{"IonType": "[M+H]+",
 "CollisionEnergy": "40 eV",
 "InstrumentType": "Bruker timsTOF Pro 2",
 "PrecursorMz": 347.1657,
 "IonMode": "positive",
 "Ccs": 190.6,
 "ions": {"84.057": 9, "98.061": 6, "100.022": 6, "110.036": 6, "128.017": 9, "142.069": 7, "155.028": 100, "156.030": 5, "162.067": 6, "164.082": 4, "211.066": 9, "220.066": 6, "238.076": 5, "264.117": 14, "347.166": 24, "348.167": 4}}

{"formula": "C16H22N6OS", "precursor_ion": "C16H23N6OS+", "fragments": "264.117 C13H18N3OS+; 211.066 C8H11N4OS+; 84.057 C3H6N3+", "smiles": "O=C(Nc1cn[nH]c1)C1CCN(c2nc(C3CCCCC3)ns2)C1"}
